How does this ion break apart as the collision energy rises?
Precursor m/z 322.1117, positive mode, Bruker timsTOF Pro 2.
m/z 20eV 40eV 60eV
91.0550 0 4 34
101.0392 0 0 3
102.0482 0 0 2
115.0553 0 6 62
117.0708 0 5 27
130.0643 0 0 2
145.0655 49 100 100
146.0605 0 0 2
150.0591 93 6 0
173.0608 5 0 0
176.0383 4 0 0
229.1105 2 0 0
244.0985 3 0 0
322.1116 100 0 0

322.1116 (C16H20NO4S+) rules the low-energy spectrum, and 145.0655 (C10H9O+) rules the high-energy one.
{"adduct": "[M+H]+", "fragments": "150.0591 C5H12NO2S+, 145.0655 C10H9O+, 117.0708 C9H9+, 115.0553 C9H7+, 91.0550 C7H7+", "formula": "C16H19NO4S", "smiles": "CCS(=O)(=O)C1CN(C(=O)Cc2coc3cc(C)ccc23)C1", "name": "1-[3-(ethanesulfonyl)azetidin-1-yl]-2-(6-methyl-1-benzofuran-3-yl)ethan-1-one"}
